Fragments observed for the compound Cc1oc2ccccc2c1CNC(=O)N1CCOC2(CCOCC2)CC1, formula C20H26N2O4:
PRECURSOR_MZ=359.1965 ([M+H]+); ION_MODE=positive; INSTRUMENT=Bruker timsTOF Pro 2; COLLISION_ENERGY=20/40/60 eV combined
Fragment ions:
intense	227.1393 [C11H19N2O3+], 145.0653 [C10H9O+], 222.0780, 198.1134 [C10H16NO3+], 100.0398 [C4H6NO2+]
moderate	93.0699 [C7H9+], 172.1338 [C9H18NO2+], 359.1969 [C20H27N2O4+]
Ion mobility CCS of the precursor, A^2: 187.2
